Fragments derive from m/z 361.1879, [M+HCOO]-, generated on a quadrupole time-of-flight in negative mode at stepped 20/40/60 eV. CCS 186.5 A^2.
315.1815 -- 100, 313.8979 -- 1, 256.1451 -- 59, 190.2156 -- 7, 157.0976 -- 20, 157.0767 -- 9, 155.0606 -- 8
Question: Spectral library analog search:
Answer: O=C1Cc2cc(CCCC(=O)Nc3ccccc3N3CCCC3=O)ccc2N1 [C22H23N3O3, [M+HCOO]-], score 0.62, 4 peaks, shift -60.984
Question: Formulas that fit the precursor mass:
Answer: C17H24N4O2 (-0.7 ppm), C8H26FN8O2P (-1.1 ppm), C12H24F4N4O (+3.4 ppm), C17H29FO2S (+7.8 ppm), C11H26F2N4O4 (-8.0 ppm); 19 CHNOPSFCl formulas within 10 ppm
Question: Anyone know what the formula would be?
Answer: C17H24N4O2
Question: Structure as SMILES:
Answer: Cn1c(CCN2CCCC(O)(CC(N)=O)C2)nc2ccccc21
